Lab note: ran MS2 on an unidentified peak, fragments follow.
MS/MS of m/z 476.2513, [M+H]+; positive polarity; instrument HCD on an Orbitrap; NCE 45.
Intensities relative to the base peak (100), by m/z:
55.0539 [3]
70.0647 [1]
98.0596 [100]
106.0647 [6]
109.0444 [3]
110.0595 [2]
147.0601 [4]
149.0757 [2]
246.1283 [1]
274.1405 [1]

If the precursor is [M+H]+, then M = 476.2513 - 1.0073 = 475.2440 Da.
Taking C29H31F2N3O from the 77 candidates at 5 ppm (+1.1 ppm error, RDBE 15).
So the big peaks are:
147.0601 C10H8F+, loss of C19H24FN3O
106.0647 C7H8N+, loss of C22H24F2N2O
98.0596 C5H8NO+, loss of C24H24F2N2
55.0539 C4H7+, loss of C25H25F2N3O
Which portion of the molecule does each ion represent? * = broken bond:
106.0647 *CN(*)c1ccccc1
Which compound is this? Fluspirilene, C29H31F2N3O, SMILES O=C1NCN(c2ccccc2)C12CCN(CCCC(c1ccc(F)cc1)c1ccc(F)cc1)CC2.
